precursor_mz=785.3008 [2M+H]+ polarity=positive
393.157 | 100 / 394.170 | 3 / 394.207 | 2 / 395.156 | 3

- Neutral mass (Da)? 392.1485
- Which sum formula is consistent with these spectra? C21H20N4O4
- Which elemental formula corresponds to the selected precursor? C42H41N8O8+
- MS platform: Bruker timsTOF Pro 2
- Which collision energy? 20 eV
- Collision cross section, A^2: 257.5
